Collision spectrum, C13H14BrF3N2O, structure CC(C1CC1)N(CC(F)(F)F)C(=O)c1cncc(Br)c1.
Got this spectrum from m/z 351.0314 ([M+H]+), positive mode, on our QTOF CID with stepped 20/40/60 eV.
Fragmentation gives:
78.034=2 [C5H4N+] 79.042=5 [C5H5N+] 155.945=9 156.953=10 [C5H4BrN+] 157.961=13 183.940=4 [C6H3BrNO+] 185.956=8 [C6H5BrNO+] 196.972=4
212.967=2 [C7H6BrN2O+] 262.963=10 [C8H6BrF2N2O+] 282.970=100 [C8H7BrF3N2O+] 351.032=45 [C13H15BrF3N2O+]
